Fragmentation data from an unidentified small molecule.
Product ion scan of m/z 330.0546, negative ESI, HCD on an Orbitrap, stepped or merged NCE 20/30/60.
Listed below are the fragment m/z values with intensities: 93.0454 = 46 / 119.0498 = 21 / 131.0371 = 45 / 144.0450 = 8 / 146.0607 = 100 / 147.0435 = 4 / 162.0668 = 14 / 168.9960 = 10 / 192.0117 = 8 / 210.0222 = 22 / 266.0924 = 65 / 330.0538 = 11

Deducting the [M-H]- adduct from the precursor gives 330.0546 + 1.0073 = 331.0619 Da.
Candidates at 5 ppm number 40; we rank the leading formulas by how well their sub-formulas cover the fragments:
C10H14ClN7O2S +0.2 ppm, 100%
C9H14N7O3PS +0.7 ppm, 100%
C15H13N3O4S -2.4 ppm, 100%
Parsimony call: C15H13N3O4S (-2.4 ppm, RDBE 11) beats C10H14ClN7O2S, which covers the fragments equally but needs more heteroatom kinds.
Main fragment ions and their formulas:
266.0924 C15H12N3O2-, loss of sulfur dioxide (O2S)
210.0222 C9H8NO3S-, loss of C6H4N2O
146.0607 C9H8NO-, loss of C6H4N2O3S
131.0371 C8H5NO-, loss of C7H7N2O3S
93.0454 C5H5N2-, loss of C10H7NO4S
Which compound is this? piroxicam, C15H13N3O4S, SMILES C1(C(=O)Nc2ccccn2)=C(O)c2ccccc2S(=O)(=O)N1C.
Which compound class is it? Organoheterocyclic compounds / Benzothiazines
